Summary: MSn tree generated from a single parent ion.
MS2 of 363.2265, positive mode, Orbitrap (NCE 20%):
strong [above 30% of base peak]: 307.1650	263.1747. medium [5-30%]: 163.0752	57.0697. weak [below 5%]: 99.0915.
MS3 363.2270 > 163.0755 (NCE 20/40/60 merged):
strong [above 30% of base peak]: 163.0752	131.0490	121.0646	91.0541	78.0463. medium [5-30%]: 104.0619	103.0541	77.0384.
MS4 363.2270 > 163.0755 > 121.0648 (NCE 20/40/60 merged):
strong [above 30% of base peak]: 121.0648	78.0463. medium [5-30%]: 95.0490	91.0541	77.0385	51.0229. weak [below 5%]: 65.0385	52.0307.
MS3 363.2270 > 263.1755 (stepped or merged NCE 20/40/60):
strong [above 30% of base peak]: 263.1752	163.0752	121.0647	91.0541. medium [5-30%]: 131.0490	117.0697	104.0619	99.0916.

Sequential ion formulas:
C20H31N2O4+ -(C10H20N2O2)-> C10H11O2+ -(C2H2O)-> C8H9O+
C20H31N2O4+ -(C5H8O2)-> C15H23N2O2+
1. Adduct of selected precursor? [M+H]+
2. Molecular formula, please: C20H30N2O4
3. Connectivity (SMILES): COC(=O)Cc1ccc(CN2CCN(C(=O)OC(C)(C)C)C(C)C2)cc1
